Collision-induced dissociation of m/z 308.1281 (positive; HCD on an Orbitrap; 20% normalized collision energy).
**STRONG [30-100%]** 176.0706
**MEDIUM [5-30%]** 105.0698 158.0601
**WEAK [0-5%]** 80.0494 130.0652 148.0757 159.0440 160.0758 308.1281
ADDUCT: [M+H-H2O]+
FRAGMENTS: 176.0706 C10H10NO2+; 158.0601 C10H8NO+; 105.0698 C8H9+
FORMULA: C19H19NO4
RDBE: 11
GROUPS: amide; alcohol; benzene ring; furan
SMILES: Cc1cccc(CC(=O)NCC(O)c2ccc(-c3ccco3)o2)c1
